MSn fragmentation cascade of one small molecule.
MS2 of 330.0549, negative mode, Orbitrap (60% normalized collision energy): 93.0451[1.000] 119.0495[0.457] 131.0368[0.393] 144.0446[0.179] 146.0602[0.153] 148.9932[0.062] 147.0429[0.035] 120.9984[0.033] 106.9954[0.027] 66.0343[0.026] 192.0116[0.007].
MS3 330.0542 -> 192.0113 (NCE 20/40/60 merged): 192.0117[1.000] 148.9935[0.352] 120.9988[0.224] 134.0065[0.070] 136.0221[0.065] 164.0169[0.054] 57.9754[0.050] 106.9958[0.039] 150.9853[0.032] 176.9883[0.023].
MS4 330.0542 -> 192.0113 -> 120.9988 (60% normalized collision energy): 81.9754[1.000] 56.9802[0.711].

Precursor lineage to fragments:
C15H12N3O4S- -(C6H6N2O2)-> C9H6NO2S- -(C3H3O2)-> C6H3NS-
{"adduct": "[M-H]-", "formula": "C15H13N3O4S", "smiles": "CN1C(C(=O)Nc2ccccn2)=C(O)c2ccccc2S1(=O)=O", "name": "piroxicam"}
